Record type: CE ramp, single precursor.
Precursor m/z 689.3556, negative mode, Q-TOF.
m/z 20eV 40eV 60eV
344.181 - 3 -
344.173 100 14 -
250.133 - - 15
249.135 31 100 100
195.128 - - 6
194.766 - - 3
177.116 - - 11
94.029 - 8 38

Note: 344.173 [C17H22N5O3-] is the top peak at low CE, replaced by 249.135 [C12H17N4O2-] once the energy is high.
1. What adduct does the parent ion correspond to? [2M-H]-
2. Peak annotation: 344.173 C17H22N5O3-, 249.135 C12H17N4O2-, 177.116 C9H13N4-, 94.029 C5H4NO-
3. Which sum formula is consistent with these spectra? C17H23N5O3
4. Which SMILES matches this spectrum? CCCc1n[nH]c(C2CN(C(=O)CCn3ccccc3=O)CCO2)n1
5. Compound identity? 1-{3-oxo-3-[2-(3-propyl-1H-1,2,4-triazol-5-yl)morpholin-4-yl]propyl}-1,2-dihydropyridin-2-one
